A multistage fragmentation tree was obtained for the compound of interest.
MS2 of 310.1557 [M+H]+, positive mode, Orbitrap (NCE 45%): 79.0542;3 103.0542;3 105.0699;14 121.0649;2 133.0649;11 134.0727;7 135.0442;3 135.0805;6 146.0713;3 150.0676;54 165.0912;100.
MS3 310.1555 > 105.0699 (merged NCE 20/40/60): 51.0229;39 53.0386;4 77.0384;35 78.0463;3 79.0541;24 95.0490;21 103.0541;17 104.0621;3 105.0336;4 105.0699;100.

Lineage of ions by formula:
C18H20N3O2+ -(C10H11N3O2)-> C8H9+
Which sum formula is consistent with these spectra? C18H19N3O2. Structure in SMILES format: COc1ccc(CCNc2cnc3ccccc3n2)cc1OC. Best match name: N-[2-(3,4-dimethoxyphenyl)ethyl]quinoxalin-2-amine.
